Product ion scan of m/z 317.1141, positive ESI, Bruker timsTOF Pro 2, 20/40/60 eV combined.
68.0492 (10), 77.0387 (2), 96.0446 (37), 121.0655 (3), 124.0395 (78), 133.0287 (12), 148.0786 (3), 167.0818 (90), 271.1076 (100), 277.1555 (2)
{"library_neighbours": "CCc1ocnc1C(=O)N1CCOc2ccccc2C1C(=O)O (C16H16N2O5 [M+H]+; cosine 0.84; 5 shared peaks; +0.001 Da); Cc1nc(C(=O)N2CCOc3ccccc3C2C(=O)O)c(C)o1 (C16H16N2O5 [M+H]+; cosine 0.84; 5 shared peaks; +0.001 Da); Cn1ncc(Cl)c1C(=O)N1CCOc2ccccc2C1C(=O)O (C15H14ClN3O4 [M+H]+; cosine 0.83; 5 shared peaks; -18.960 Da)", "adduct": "[M+H]+", "candidate_formulas": "C17H12N6O (-1.4 ppm), C16H16N2O5 (+2.9 ppm), C11H22F2N2O2S2 (-7.1 ppm), C10H25N2O3PS2 (+7.6 ppm), C7H15F3N8OS (+8.4 ppm); 59 CHNOPSFCl formulas within 10 ppm", "formula": "C16H16N2O5", "diagnostic_ions": "77.0387 = phenyl", "rdbe": "10", "smiles": "Cc1noc(C(=O)N2CCOc3ccccc3C2C(=O)O)c1C"}
